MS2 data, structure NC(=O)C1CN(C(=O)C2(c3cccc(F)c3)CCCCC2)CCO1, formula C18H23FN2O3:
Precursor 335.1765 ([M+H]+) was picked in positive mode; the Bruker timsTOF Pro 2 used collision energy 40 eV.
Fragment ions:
81.071 = 0.10 "C6H9+", 86.061 = 0.12 "C4H8NO+", 109.045 = 1.00 "C7H6F+"
123.061 = 0.02 "C8H8F+", 131.082 = 0.09 "C5H11N2O2+", 135.061 = 0.13 "C9H8F+"
177.108 = 0.21 "C12H14F+"
CCS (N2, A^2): 171.8
